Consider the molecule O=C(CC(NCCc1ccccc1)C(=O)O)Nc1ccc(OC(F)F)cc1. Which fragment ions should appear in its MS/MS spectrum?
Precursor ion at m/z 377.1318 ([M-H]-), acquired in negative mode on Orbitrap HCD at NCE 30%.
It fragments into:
91.0548: 7 C7H7-; 158.0416: 73; 174.0918: 7 C11H12NO-; 176.0710: 18 C10H10NO2-; 212.0521: 100; 218.0815: 29 C12H12NO3-; 229.0787: 6; 256.0419: 74; 317.1100: 25; 331.1260: 6 C18H17F2N2O2-; 333.1415: 4 C18H19F2N2O2-; 377.1314: 16 C19H19F2N2O4-
